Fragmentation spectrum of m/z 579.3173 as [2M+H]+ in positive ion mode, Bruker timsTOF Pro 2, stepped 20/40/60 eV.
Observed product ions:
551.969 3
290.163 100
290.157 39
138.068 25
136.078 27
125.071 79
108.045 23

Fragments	290.163 C14H20N5O2+; 136.078 C8H10NO+; 125.071 C6H9N2O+
Formula	C14H19N5O2
Rdbe	8
Name	3-(3,5-dimethyl-1H-pyrazol-4-yl)-1-[(2-ethoxypyridin-3-yl)methyl]urea
Smiles	CCOc1ncccc1CNC(=O)Nc1c(C)n[nH]c1C
